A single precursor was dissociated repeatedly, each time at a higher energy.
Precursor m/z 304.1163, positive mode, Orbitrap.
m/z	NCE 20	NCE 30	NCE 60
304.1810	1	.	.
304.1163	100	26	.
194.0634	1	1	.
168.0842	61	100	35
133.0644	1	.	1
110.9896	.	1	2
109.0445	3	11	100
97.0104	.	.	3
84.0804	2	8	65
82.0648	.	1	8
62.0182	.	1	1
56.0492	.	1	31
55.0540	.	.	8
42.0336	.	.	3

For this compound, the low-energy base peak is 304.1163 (C17H19FNOS+) and the high-energy base peak is 109.0445 (C7H6F+).
- Ion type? [M+H]+
- Assign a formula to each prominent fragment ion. 168.0842 C9H14NS+; 109.0445 C7H6F+; 84.0804 C5H10N+; 56.0492 C3H6N+
- Neutral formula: C17H18FNOS
- Translate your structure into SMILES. O=C(Cc1ccc(F)cc1)N1CCC(c2ccsc2)CC1
